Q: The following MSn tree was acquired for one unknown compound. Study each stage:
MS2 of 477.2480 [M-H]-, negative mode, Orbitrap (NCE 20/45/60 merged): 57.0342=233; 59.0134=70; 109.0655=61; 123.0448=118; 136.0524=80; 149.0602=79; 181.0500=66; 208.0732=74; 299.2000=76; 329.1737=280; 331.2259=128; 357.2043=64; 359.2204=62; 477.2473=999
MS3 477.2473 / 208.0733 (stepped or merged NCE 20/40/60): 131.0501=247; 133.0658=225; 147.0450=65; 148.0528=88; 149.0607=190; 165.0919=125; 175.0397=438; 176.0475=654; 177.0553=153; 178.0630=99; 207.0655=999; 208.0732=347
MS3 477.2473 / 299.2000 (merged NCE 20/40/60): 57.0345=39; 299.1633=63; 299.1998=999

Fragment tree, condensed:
C26H37O8-, minus C15H25O4 gives C11H12O4-
C26H37O8-, minus C6H10O6 gives C20H27O2-
Question: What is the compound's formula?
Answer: C26H38O8
Question: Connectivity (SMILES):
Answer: C=C1CC2C(C)(CCC(=O)O)C(C(C)(C)O)CCC2(C)C2(C(=O)OC)C(=O)C(C)(O)C(=O)C12C
